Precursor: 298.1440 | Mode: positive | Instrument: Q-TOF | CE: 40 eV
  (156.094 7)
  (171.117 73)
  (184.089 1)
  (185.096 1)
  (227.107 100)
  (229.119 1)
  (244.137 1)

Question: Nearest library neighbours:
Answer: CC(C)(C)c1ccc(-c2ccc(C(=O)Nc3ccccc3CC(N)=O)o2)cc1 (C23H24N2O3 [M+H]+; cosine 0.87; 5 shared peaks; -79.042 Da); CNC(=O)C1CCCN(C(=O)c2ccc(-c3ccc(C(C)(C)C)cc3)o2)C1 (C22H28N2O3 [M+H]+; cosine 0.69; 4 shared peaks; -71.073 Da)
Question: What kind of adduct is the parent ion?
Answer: [M+H-H2O]+
Question: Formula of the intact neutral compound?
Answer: C18H21NO4
Question: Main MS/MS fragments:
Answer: 227.107 C15H15O2+, 171.117 C13H15+, 156.094 C12H12+
Question: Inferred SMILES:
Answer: CC(C)(C)c1ccc(-c2ccc(C(=O)NCCC(=O)O)o2)cc1
